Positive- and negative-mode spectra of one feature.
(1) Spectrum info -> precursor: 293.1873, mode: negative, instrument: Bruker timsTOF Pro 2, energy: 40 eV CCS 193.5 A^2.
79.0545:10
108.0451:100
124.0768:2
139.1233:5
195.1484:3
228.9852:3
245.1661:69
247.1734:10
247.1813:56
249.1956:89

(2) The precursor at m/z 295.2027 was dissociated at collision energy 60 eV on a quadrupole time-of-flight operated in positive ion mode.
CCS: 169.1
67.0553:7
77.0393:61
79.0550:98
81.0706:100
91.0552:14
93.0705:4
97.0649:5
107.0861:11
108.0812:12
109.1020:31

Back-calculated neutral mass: 294.1946 from 293.1873 as [M-H]-, 294.1954 from 295.2027 as [M+H]+.
FORMULA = C16H26N2O3
FRAGMENTS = from the [M+H]+ precursor, 109.1020 C8H13+; 91.0552 C7H7+; 81.0706 C6H9+; 79.0550 C6H7+; 77.0393 C6H5+
SMILES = C1C=CCC(C(=O)O)(C(=O)NCC2CCC(CN)CC2)C1
